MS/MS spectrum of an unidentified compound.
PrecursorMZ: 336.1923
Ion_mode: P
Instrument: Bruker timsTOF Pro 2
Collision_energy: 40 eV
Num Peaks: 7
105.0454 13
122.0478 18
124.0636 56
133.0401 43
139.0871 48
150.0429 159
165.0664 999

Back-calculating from [M+H]+, 336.1923 - 1.0073 yields a neutral mass of 335.1850 Da.
Elemental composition C17H25N3O4 (+1.5 ppm, RDBE 7), picked from 27 formulas within 10 ppm.
Annotated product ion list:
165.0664 C8H9N2O2+, loss of C9H17NO2
150.0429 C7H6N2O2+, loss of C10H20NO2
139.0871 C7H11N2O+, loss of C10H15NO3
133.0401 C7H5N2O+, loss of C10H21NO3
124.0636 C6H8N2O+, loss of C11H18NO3
Which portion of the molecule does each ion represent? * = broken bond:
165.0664 *C(=O)Nc1ccc(OC)nc1C
139.0871 *Nc1ccc(OC)nc1C
133.0401 *C(=O)Nc1ccc(*)nc1C
Spectrum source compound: COc1ccc(NC(=O)NC(C)C2CC(C(=O)O)C2(C)C)c(C)n1, C17H25N3O4.
